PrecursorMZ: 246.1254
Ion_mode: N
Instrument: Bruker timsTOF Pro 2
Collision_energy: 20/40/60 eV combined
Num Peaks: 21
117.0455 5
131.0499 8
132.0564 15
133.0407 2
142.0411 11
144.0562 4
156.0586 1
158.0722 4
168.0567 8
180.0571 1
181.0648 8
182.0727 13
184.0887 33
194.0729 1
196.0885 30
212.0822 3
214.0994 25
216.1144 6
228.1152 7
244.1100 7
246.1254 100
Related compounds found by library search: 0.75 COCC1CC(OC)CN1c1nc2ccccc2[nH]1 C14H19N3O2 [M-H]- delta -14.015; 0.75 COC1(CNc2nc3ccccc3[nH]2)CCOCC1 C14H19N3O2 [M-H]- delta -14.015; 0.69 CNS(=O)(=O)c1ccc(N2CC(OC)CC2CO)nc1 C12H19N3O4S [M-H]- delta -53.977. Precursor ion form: [M-H]-. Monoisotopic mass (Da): 247.1321. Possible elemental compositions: C10H18FN3O3 (-2.2 ppm), C13H17N3O2 (+2.4 ppm), C11H22NO3P (-4.3 ppm), C8H18ClN7 (+5.9 ppm), C8H17F4N3O (+7.7 ppm); 6 CHNOPSFCl formulas within 10 ppm. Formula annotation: C13H17N3O2. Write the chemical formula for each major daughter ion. 228.1152 C13H14N3O-, 214.0994 C12H12N3O-, 196.0885 C12H10N3-, 184.0887 C11H10N3-, 182.0727 C11H8N3-, 168.0567 C10H6N3-, 142.0411 C8H4N3-, 132.0564 C7H6N3-. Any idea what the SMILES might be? COC1CC(CO)N(c2nc3ccccc3[nH]2)C1.
